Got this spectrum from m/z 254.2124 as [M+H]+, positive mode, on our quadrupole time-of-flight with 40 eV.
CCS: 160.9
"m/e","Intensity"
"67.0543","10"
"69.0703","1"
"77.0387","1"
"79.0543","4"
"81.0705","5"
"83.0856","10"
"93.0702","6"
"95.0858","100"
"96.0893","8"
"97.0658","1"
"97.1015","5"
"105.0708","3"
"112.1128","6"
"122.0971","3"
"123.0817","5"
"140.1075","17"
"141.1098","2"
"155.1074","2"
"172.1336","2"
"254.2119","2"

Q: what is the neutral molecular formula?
C15H27NO2
Predicted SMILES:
COC(=O)C1CCCCCC1NC1CCCCC1
